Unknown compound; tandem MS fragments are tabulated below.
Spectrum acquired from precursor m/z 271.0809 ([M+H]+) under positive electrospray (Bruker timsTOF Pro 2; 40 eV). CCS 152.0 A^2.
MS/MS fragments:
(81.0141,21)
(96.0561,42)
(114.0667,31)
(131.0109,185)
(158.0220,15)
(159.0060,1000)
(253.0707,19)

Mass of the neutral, [M+H]+ basis: 271.0809 - 1.0073 = 270.0736 Da
Mass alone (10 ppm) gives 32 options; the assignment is C11H9F3N4O, error +2.9 ppm, RDBE 8.
With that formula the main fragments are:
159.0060 C7H2F3O+, loss of C4H8N4
131.0109 C6H2F3+, loss of C5H8N4O
96.0561 C4H6N3+, loss of C7H4F3NO
Structural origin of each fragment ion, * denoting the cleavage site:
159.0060 *C(=O)c1c(F)ccc(F)c1F
131.0109 *c1c(F)ccc(F)c1F
96.0561 *c1nnc(C)n1C
The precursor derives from N-(4,5-dimethyl-4H-1,2,4-triazol-3-yl)-2,3,6-trifluorobenzamide (C11H9F3N4O), SMILES Cc1nnc(NC(=O)c2c(F)ccc(F)c2F)n1C.
